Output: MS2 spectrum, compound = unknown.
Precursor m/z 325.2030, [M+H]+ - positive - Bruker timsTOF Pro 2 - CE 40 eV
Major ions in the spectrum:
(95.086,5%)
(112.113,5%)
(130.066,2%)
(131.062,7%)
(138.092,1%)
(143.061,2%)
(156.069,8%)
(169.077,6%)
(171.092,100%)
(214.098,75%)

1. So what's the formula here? C19H24N4O
2. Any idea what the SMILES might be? O=C(NCc1nc2ccccc2n1C1CC1)N1CCCC2(CC2)C1
